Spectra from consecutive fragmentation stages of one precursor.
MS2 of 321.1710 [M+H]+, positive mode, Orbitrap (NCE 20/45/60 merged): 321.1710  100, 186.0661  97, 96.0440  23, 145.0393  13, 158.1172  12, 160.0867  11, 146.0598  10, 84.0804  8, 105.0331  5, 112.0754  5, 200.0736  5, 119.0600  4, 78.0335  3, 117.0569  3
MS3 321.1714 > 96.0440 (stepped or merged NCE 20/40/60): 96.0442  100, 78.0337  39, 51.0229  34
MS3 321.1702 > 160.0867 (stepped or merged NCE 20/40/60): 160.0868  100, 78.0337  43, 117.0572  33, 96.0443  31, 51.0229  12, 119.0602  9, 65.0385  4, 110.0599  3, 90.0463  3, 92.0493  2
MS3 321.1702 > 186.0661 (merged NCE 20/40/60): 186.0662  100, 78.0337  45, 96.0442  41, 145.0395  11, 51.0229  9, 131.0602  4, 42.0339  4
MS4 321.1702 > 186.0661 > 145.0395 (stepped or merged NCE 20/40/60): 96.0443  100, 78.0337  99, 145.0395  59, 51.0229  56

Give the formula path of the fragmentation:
C19H21N4O+ -(C10H11NO)-> C9H10N3+
C19H21N4O+ -(C9H13N)-> C10H8N3O+ -(C2H3N)-> C8H5N2O+
formula	C19H20N4O
smiles	Cc1cc(C)c(NC(=O)c2cnn(-c3ccccn3)c2C)c(C)c1
